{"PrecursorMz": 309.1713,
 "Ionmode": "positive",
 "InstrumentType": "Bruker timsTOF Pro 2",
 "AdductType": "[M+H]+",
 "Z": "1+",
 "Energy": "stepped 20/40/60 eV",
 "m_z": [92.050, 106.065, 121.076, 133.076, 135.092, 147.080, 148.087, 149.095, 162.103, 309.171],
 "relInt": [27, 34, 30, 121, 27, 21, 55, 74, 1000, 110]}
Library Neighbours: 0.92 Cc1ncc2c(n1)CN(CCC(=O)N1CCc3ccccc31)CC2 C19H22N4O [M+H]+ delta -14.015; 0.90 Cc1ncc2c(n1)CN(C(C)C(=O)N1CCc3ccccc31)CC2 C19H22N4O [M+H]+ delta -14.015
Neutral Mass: 308.1637
Formula: C18H20N4O
Smiles: Cc1ncc2c(n1)CN(CC(=O)N1CCc3ccccc31)CC2
